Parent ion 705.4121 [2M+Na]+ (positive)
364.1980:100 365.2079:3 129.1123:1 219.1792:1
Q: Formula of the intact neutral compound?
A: C20H27N3O2
Q: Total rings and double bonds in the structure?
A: 9
Q: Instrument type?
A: Bruker timsTOF Pro 2
Q: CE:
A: 20/40/60 eV combined
